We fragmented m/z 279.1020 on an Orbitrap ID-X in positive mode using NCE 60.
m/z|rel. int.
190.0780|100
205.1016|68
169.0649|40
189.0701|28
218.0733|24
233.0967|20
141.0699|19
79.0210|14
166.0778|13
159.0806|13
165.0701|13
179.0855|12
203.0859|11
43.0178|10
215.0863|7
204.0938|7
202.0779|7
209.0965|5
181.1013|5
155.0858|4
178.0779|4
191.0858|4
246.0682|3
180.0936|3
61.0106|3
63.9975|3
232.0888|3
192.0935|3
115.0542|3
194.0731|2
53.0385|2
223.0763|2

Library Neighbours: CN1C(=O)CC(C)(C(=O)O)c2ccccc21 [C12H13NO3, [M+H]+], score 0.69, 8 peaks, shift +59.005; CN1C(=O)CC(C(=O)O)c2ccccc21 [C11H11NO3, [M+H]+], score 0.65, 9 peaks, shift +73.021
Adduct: [M+H]+
Formula: C18H14O3
Fragments: 205.1016 C16H13+, 190.0780 C15H10+, 169.0649 C12H9O+
